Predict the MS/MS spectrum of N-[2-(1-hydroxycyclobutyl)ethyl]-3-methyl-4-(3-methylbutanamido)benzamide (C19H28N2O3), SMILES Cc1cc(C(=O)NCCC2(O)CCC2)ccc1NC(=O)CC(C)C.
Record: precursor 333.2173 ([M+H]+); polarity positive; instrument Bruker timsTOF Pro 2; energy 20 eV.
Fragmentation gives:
TALL:
218.1182 [C13H16NO2+]	315.2073 [C19H27N2O2+]
MEDIUM:
235.1452 [C13H19N2O2+]
SHORT:
134.0603 [C8H8NO+]	236.1367	333.2180 [C19H29N2O3+]
